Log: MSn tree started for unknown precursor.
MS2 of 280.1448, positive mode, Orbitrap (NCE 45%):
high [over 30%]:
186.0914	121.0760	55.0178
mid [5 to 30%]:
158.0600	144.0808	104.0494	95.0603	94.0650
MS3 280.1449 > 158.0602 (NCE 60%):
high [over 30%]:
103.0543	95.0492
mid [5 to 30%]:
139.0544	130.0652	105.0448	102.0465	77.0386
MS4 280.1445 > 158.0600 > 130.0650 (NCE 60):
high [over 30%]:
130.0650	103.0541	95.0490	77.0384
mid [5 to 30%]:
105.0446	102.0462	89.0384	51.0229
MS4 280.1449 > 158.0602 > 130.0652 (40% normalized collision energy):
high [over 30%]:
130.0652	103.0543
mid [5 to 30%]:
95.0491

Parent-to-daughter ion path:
C17H18N3O+ -(C7H10N2)-> C10H8NO+ -(CO)-> C9H8N+
C17H18N3O+ -(C7H10N2)-> C10H8NO+ -(CO)-> C9H8N+
- Determine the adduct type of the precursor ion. [M+H]+
- What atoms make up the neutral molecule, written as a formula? C17H17N3O
- Exam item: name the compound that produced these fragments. Ramosetron
- Inferred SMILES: Cn1cc(C(=O)C2CCc3nc[nH]c3C2)c2ccccc21
